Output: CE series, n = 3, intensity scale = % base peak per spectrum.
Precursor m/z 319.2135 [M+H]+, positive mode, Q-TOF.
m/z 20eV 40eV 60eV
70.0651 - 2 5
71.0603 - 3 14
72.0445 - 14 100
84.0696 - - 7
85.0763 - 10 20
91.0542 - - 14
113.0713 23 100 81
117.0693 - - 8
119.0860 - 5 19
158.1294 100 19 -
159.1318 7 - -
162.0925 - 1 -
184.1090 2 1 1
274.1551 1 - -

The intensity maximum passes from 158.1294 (C7H16N3O+) at low energy to 72.0445 (C3H6NO+) at high energy.
FRAGMENTS	158.1294 C7H16N3O+, 119.0860 C9H11+, 113.0713 C5H9N2O+, 91.0542 C7H7+, 85.0763 C4H9N2+, 72.0445 C3H6NO+, 71.0603 C3H7N2+
FORMULA	C17H26N4O2
SMILES	c1(CCNC(=O)N2CCN(C(=O)N(C)C)CC2)cccc(C)c1
NAME	N1,N1-dimethyl-N4-[2-(3-methylphenyl)ethyl]piperazine-1,4-dicarboxamide
